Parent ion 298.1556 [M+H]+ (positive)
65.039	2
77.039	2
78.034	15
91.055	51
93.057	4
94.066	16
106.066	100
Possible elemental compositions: C17H19N3O2 (+2.0 ppm), C12H20ClN7 (+4.9 ppm), C11H21F2N3O4 (-5.7 ppm); 22 CHNOPSFCl formulas within 10 ppm
Molecular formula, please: C17H19N3O2
Give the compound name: 2-(2-phenylacetamido)-N-[2-(pyridin-2-yl)ethyl]acetamide
Write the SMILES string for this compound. O=C(CNC(=O)Cc1ccccc1)NCCc1ccccn1
Which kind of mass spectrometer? Bruker timsTOF Pro 2
CE: 60 eV
Collision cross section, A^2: 165.8
